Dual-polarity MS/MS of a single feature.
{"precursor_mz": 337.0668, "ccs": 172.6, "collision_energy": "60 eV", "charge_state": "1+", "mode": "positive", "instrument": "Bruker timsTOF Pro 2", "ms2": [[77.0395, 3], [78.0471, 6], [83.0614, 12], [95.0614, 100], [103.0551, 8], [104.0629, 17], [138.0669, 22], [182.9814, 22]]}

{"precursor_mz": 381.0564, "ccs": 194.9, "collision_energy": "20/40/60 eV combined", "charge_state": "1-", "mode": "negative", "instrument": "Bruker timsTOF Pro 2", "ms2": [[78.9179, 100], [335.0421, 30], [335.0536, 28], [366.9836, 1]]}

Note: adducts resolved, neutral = 336.0595 from 337.0668 as [M+H]+, 336.0582 from 381.0564 as [M+HCOO]-.
Formula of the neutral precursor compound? C14H17BrN4O
Fragment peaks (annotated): from the [M+HCOO]- precursor, 335.0536 C14H16BrN4O-, 78.9179 Br-
Identify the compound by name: 1-[(2-bromo-3-methylphenyl)methyl]-3-[(1-methyl-1H-pyrazol-5-yl)methyl]urea
Best-matching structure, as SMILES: Cc1cccc(CNC(=O)NCc2ccnn2C)c1Br
